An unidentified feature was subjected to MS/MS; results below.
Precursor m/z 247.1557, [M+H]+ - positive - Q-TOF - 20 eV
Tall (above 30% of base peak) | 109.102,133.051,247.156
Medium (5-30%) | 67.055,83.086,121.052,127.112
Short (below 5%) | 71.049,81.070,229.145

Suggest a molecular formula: C13H18N4O
Anyone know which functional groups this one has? nitrile
Assigned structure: c1(C#N)cnc(NCC2CCOC2C(C)C)cn1
Molecule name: 5-({[(2R,3R)-2-(propan-2-yl)oxolan-3-yl]methyl}amino)pyrazine-2-carbonitrile
